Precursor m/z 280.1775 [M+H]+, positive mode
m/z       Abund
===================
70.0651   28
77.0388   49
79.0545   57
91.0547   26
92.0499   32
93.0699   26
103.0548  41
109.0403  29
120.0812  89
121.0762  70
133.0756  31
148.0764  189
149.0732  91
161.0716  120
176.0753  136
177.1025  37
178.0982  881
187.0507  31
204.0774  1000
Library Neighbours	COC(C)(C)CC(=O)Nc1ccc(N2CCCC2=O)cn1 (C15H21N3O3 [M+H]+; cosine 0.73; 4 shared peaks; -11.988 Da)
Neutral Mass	279.1695
Formula	C13H21N5O2
Precursor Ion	C13H22N5O2+
Smiles	C1CCN(C(=O)NC(C)C)CC1c1cc(C(N)=O)[nH]n1
Instrument	Bruker timsTOF Pro 2
Collision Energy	40 eV
Ccs	167.7
